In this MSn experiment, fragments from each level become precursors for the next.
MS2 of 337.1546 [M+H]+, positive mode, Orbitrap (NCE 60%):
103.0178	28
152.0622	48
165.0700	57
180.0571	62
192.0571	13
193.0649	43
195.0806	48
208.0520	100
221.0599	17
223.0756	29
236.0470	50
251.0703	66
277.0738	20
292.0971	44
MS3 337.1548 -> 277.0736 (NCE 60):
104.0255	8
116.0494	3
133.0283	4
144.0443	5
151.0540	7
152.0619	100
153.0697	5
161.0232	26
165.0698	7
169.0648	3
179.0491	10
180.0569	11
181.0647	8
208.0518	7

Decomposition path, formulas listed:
C20H21N2O3+ -(C3H10N)-> C17H11NO3+
Question: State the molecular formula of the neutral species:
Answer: C20H20N2O3
Question: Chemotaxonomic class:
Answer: Organic oxygen compounds > Organooxygen compounds > Carbonyl compounds
Question: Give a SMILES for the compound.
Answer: COc1ccc2occ(C(=O)c3ccc(N=C(C)N(C)C)cc3)c2c1
